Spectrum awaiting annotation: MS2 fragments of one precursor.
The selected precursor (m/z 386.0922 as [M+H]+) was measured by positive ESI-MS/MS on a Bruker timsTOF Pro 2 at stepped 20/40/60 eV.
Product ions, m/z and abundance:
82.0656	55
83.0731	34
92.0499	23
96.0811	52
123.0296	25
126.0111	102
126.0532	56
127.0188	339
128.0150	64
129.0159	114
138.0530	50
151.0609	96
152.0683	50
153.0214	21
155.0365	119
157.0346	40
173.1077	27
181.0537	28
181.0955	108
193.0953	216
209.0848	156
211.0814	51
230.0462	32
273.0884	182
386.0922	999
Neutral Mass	385.0839
Fragments	193.0953 C8H12F3N2+; 181.0955 C7H12F3N2+; 155.0365 C7H8ClN2+
Formula	C14H19ClF3N3O2S
Smiles	CS(=O)(=O)N(CC(F)(F)F)C1CCN(Cc2ncccc2Cl)CC1
